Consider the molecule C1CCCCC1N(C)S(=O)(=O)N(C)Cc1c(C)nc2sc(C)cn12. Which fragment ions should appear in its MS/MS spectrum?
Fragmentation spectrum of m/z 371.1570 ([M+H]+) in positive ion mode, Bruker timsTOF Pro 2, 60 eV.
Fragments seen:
124.022 (3), 125.028 (6), 139.033 (8), 151.033 (32), 153.049 (26), 165.048 (62), 166.056 (100), 180.060 (19), 194.075 (49), 196.091 (4)
